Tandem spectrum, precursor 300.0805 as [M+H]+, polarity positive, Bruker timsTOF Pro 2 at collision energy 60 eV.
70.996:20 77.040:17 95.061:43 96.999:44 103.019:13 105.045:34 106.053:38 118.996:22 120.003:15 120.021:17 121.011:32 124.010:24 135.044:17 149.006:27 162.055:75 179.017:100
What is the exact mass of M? 299.0728. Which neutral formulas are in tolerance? C7H15ClFN7OS (+0.3 ppm), C15H13N3O2S (+1.3 ppm), C20H10FNO (-4.7 ppm), C9H16Cl2FN5O (+5.4 ppm), C16H14NO3P (+7.0 ppm); 48 CHNOPSFCl formulas within 10 ppm. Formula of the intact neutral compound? C15H13N3O2S. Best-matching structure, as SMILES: COC(=O)c1cccc(-c2nc(-c3cnn(C)c3)cs2)c1. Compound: methyl 3-[4-(1-methyl-1H-pyrazol-4-yl)-1,3-thiazol-2-yl]benzoate.
